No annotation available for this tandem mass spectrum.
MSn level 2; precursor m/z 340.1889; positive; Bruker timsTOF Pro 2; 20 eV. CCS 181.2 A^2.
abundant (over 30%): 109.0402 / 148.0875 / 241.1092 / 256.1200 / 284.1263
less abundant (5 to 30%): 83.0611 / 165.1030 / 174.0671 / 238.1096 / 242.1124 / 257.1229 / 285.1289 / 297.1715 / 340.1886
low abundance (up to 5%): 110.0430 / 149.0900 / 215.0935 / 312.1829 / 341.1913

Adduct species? [M+H]+. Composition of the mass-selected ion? C17H22N7O+. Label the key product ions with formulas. 284.1263 C13H14N7O+, 148.0875 C8H10N3+, 109.0402 C5H5N2O+. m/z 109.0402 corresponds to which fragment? C5H5N2O+. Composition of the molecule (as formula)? C17H21N7O. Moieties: amide, benzene ring, pyrazole. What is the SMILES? Cc1nn(C(C)(C)C)cc1C(=O)Nc1cccc(-n2nnnc2C)c1.
